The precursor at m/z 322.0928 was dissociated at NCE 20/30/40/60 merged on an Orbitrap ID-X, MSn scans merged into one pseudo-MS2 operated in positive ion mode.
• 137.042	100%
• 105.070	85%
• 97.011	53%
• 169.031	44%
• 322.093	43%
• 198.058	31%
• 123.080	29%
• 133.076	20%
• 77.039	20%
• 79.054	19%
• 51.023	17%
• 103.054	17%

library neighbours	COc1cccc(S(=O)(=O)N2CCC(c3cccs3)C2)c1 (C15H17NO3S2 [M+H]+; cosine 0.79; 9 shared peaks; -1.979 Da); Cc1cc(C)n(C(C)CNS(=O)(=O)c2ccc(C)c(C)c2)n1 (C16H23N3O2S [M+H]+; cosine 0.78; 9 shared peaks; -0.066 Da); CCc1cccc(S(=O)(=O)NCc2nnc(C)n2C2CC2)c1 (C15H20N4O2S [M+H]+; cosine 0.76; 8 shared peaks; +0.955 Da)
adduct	[M+H]+
formula	C16H19NO2S2
diagnostic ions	77.039 = phenyl
smiles	C1(c2cccs2)CCN(S(=O)(=O)c2cc(C)ccc2C)C1
